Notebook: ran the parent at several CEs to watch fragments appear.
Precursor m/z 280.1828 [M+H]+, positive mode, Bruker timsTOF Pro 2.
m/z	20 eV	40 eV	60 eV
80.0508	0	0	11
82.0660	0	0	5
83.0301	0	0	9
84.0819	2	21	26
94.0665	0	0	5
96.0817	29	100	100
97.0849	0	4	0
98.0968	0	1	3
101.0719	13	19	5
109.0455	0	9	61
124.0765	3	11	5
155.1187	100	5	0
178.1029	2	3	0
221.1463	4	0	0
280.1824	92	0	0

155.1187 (C8H15N2O+) rules the low-energy spectrum, and 96.0817 (C6H10N+) rules the high-energy one.
Dominant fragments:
155.1187 C8H15N2O+, 124.0765 C7H10NO+, 109.0455 C7H6F+, 101.0719 C4H9N2O+, 96.0817 C6H10N+, 84.0819 C5H10N+
So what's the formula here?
C15H22FN3O
Identity:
2-(4-{[(2-fluorophenyl)methyl]amino}piperidin-1-yl)-N-methylacetamide
Elucidated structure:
CNC(=O)CN1CCC(NCc2ccccc2F)CC1
